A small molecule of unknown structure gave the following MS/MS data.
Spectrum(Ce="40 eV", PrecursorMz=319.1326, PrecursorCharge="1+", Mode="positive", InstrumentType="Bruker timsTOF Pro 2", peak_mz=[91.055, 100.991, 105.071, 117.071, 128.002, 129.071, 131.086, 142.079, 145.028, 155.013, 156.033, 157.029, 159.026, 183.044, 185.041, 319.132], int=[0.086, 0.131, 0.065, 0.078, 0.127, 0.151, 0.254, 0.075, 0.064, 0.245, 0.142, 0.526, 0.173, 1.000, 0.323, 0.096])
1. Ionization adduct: [M+H]+
2. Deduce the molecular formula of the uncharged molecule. C16H19ClN4O
3. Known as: {2-[1-(6-amino-5-chloropyrimidin-4-yl)piperidin-4-yl]phenyl}methanol
4. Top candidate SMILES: Nc1ncnc(N2CCC(c3ccccc3CO)CC2)c1Cl
